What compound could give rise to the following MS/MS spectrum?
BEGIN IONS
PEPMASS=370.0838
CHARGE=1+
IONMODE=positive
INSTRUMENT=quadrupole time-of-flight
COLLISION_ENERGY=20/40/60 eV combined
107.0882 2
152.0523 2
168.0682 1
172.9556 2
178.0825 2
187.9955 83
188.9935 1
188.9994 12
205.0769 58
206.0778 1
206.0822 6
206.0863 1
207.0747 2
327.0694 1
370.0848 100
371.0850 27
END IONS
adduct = [M+Na]+
formula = C16H17N3O4S
smiles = CN(Cc1nc2c(s1)CCCC2)C(=O)c1cccc([N+](=O)[O-])c1O
